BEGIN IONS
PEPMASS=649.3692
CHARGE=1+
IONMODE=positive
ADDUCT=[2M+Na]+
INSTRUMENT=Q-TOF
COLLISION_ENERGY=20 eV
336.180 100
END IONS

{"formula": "C17H23N5O", "fragments": "336.180 C17H23N5NaO+"}
